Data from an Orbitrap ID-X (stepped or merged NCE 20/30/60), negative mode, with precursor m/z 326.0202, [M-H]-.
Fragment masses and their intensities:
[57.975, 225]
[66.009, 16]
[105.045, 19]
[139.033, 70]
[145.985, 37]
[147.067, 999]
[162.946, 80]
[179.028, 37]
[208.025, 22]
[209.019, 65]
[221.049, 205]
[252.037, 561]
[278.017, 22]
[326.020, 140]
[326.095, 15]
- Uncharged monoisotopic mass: 327.0282
- Deduce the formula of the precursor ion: C11H12N5OS3-
- Suggest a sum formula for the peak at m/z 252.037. C9H10N5S2-
- What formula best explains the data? C11H13N5OS3
- Connectivity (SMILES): CSc1nnc(NC(=O)CSc2nc(C)cc(C)n2)s1
